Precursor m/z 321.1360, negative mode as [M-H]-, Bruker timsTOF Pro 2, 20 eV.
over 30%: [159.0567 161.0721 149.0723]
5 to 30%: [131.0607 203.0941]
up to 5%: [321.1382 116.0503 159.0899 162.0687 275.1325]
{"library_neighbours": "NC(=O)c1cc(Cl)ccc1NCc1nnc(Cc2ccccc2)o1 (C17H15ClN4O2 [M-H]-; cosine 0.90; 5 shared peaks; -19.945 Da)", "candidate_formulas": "C18H18N4O2 (+0.9 ppm), C15H19FN4O3 (-2.6 ppm), C13H19ClN8 (+3.6 ppm), C11H23N4O5P (+8.3 ppm), C12H22F4O5 (+9.1 ppm); 40 CHNOPSFCl formulas within 10 ppm", "formula": "C18H18N4O2", "precursor_ion": "C18H17N4O2-", "fragments": "203.0941 C10H11N4O-; 161.0721 C9H9N2O-; 159.0567 C9H7N2O-; 149.0723 C8H9N2O-; 131.0607 C8H7N2-; 116.0503 C8H6N-", "smiles": "Cc1cccc(NCc2nnc(Cc3ccccc3)o2)c1C(N)=O", "name": "2-{[(5-benzyl-1,3,4-oxadiazol-2-yl)methyl]amino}-6-methylbenzamide"}
